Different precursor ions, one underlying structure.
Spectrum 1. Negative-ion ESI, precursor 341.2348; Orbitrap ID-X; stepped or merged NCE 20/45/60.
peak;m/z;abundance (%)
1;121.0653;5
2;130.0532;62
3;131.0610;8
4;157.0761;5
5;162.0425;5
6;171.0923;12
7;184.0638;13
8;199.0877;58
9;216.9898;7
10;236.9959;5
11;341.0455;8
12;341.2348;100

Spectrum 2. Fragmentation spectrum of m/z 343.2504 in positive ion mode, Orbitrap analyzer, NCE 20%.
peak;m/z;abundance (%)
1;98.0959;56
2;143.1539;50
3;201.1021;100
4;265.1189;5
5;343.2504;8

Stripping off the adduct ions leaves 342.2421 from 341.2348 as [M-H]-, 342.2431 from 343.2504 as [M+H]+.
Neutral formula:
C20H30N4O
List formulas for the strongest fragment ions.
from the [M-H]- precursor, 199.0877 C12H11N2O-, 184.0638 C11H8N2O-, 171.0923 C11H11N2-, 131.0610 C8H7N2-, 130.0532 C8H6N2-
Predicted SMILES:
CN(C)CC1CCN(C(=O)C(C)(C)Cc2nc3ccccc3[nH]2)CC1
